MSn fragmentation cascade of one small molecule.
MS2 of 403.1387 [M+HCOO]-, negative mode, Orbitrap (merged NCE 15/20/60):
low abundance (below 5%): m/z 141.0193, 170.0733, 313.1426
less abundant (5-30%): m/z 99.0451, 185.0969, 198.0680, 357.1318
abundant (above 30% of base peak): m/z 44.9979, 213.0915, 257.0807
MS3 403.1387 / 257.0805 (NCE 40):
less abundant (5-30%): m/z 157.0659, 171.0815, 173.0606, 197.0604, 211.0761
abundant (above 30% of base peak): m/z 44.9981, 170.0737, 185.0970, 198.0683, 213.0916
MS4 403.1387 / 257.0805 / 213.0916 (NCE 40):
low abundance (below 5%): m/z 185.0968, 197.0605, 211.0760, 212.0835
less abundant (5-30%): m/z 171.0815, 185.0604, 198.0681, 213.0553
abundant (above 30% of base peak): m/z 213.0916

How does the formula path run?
C21H23O8-, minus C6H10O4 gives C15H13O4-, minus CO2 gives C14H13O2-
Formula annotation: C20H22O6
What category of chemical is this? Lipids and lipid-like molecules > Fatty Acyls > Fatty acid esters
What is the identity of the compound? Deoxypumilin
What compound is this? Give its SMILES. C=C1C(=O)OC2C3C(C)=CC(=O)C3=C(C)C(OC(=O)C(C)=CC)C(O)C12
